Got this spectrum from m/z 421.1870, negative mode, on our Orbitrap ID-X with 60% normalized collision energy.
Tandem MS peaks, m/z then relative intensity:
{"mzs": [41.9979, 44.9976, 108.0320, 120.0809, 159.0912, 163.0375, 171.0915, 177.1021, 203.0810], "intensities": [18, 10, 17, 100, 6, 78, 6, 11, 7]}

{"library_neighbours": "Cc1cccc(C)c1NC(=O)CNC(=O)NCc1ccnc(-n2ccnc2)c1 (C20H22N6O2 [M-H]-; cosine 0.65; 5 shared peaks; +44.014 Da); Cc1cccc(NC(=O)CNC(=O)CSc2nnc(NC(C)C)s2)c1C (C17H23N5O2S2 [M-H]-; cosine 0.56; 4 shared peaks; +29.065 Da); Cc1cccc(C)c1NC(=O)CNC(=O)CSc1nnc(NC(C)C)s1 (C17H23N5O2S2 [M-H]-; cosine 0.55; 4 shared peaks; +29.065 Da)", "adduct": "[M+HCOO]-", "neutral_mass": "376.1899", "formula": "C22H24N4O2", "precursor_ion": "C23H25N4O4-", "fragments": "203.0810 C11H11N2O2-, 177.1021 C10H13N2O-, 171.0915 C11H11N2-, 163.0375 C7H5N3O2-, 159.0912 C10H11N2-, 120.0809 C8H10N-, 108.0320 C5H4N2O-, 41.9979 CNO-", "diagnostic_ions": "41.9979 = cyanate", "rdbe": "13", "smiles": "Cc1cccc(C)c1NC(=O)CNC(=O)c1cnn(Cc2ccccc2)c1C"}
